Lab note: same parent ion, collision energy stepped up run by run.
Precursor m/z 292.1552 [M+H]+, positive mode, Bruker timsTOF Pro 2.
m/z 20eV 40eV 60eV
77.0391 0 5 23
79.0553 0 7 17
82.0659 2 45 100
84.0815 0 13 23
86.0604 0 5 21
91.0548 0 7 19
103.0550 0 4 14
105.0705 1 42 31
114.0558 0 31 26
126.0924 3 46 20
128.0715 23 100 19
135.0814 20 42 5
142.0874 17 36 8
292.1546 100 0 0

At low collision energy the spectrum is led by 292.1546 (C16H22NO4+); at high energy, 82.0659 (C5H8N+) takes over.
Q: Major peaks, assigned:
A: 142.0874 C7H12NO2+, 135.0814 C9H11O+, 128.0715 C6H10NO2+, 126.0924 C7H12NO+, 114.0558 C5H8NO2+, 105.0705 C8H9+, 103.0550 C8H7+, 91.0548 C7H7+
Q: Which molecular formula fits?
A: C16H21NO4
Q: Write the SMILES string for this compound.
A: Cc1ccc(C)c(OCC(=O)N2CCC(C(=O)O)CC2)c1
